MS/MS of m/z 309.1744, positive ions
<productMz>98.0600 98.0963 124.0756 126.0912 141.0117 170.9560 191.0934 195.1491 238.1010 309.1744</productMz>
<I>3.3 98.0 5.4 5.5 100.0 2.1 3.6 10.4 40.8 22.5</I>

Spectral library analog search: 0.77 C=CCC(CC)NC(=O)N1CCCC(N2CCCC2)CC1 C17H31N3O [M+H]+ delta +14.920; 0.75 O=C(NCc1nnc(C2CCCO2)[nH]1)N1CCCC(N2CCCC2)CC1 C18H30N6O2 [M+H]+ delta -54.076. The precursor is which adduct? [M+H]+. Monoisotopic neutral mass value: 308.1671. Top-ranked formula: C15H24N4OS. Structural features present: amide; tertiary amine; pyrrolidine; thiazole. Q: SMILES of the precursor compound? C1CCC(N2CCCC2)CCN1C(=O)c1cnc(NC)s1. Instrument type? Orbitrap ID-X. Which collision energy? NCE 30.
